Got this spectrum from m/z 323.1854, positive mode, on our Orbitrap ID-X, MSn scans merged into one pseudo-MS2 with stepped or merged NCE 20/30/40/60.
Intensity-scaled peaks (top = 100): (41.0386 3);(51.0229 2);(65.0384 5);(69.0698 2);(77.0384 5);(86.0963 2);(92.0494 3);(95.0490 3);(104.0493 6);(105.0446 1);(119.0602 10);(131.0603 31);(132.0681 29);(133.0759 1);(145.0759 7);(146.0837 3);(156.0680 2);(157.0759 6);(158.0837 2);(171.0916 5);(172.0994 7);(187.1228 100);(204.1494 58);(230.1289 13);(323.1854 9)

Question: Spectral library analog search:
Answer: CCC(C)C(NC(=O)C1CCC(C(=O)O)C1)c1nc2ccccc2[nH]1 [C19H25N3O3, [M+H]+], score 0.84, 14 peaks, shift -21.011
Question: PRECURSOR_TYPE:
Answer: [M+H]+
Question: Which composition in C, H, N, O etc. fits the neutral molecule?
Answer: C19H22N4O
Question: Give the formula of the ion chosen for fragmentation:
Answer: C19H23N4O+
Question: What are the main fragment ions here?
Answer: 230.1289 C13H16N3O+; 204.1494 C12H18N3+; 187.1228 C12H15N2+; 172.0994 C11H12N2+; 145.0759 C9H9N2+; 132.0681 C8H8N2+; 131.0603 C8H7N2+; 119.0602 C7H7N2+
Question: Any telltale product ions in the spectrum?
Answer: 77.0384 = phenyl
Question: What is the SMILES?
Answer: CCC(C)C(NC(=O)Nc1ccccc1)c1nc2ccccc2[nH]1
